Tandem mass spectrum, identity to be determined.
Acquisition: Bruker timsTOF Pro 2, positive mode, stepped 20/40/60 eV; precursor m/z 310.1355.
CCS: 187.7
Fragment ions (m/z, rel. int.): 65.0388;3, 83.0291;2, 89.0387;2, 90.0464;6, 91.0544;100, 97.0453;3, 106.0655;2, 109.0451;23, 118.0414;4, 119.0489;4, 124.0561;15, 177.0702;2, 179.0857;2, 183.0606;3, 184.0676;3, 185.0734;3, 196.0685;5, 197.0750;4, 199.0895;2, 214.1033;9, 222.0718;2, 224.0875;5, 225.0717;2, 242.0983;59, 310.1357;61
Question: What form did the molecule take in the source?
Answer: [M+H]+
Question: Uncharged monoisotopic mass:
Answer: 309.1277
Question: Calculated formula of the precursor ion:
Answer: C18H17FN3O+
Question: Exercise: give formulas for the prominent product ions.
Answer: 242.0983 C15H13FNO+, 214.1033 C14H13FN+, 124.0561 C7H7FN+, 109.0451 C7H6F+, 91.0544 C7H7+
Question: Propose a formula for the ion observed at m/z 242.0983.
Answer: C15H13FNO+
Question: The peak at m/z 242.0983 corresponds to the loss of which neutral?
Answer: C3H4N2
Question: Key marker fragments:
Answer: 109.0451 = fluorobenzyl; 91.0544 = benzyl/tropylium
Question: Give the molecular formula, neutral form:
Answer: C18H16FN3O
Question: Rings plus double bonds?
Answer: 12
Question: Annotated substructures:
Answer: amide, benzene ring, imidazole, aryl fluoride
Question: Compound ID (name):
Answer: N-[(4-fluorophenyl)methyl]-4-[(1H-imidazol-1-yl)methyl]benzamide
Question: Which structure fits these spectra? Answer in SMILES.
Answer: O=C(NCc1ccc(F)cc1)c1ccc(Cn2ccnc2)cc1
